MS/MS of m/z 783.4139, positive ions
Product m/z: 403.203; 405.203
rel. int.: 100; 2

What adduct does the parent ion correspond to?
[2M+Na]+
Based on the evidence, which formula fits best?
C20H32N2O3S
MS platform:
Bruker timsTOF Pro 2
Energy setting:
40 eV
Collision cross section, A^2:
285.9
